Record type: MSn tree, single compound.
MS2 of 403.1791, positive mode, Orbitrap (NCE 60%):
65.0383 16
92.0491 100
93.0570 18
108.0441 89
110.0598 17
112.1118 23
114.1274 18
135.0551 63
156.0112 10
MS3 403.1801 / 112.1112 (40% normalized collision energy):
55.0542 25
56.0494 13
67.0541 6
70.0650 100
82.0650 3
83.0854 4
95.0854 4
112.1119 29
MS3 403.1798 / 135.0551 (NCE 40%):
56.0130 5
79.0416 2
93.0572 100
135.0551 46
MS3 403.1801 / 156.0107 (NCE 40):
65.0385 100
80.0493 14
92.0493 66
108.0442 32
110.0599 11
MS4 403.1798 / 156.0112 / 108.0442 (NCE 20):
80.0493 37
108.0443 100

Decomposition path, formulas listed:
C20H27N4O3S+, minus C13H13N3O3S gives C7H14N+
C20H27N4O3S+, minus C13H20N2O2S gives C7H7N2O+
C20H27N4O3S+, minus C14H21N3O gives C6H6NO2S+, minus OS gives C6H6NO+
Adduct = [M+H]+
Formula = C20H26N4O3S
Smiles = CC1CC(C)CN(S(=O)(=O)c2ccc(NC(=O)NCc3cccnc3)cc2)C1
